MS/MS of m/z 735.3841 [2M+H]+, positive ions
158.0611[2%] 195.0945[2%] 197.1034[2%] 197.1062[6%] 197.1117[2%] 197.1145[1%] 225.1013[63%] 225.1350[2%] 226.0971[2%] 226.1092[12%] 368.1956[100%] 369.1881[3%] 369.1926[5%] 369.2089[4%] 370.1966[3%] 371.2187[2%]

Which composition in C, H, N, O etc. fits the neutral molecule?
C21H25N3O3
Product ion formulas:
368.1956 C21H26N3O3+; 225.1013 C14H13N2O+; 197.1062 C13H13N2+
Index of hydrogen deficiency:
11
Structure, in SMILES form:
Cc1ccccc1-n1ncc(C(=O)OCC(=O)N2CCCCC2)c1C1CC1
Record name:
2-oxo-2-(piperidin-1-yl)ethyl 5-cyclopropyl-1-(2-methylphenyl)-1H-pyrazole-4-carboxylate
Instrument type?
Bruker timsTOF Pro 2
Which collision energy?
20/40/60 eV combined
